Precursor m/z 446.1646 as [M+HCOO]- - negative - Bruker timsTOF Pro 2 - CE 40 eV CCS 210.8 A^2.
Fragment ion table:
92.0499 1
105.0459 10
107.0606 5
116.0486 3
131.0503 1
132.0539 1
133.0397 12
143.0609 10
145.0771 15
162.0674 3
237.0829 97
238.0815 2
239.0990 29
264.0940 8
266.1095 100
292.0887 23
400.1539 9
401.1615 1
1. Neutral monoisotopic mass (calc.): 401.1652
2. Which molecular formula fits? C23H20FN5O
3. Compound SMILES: O=C(NCc1cccnc1)NCc1cn(-c2ccccc2)nc1-c1ccc(F)cc1
